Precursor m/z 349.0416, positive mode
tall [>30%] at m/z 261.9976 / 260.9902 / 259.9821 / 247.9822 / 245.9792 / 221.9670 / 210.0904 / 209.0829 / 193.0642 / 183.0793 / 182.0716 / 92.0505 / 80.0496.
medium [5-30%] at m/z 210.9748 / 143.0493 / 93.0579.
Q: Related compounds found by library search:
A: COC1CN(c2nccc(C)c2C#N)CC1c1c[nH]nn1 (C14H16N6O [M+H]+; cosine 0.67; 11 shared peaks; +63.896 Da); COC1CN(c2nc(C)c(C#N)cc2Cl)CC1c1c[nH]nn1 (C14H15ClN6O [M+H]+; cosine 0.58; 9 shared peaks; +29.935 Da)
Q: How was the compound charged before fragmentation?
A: [M+H]+
Q: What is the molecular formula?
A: C13H13BrN6O
Q: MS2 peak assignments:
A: 261.9976 C11H9BrN3+; 259.9821 C11H7BrN3+; 247.9822 C10H7BrN3+; 221.9670 C8H5BrN3+; 182.0716 C11H8N3+; 80.0496 C5H6N+
Q: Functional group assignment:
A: methoxy, nitrile, pyridine, pyrrolidine, aryl bromide
Q: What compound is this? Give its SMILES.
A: C1(OC)CN(c2ncc(Br)cc2C#N)CC1c1c[nH]nn1
Q: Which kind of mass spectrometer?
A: Bruker timsTOF Pro 2
Q: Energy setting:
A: 40 eV
Q: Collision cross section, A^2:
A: 170.5
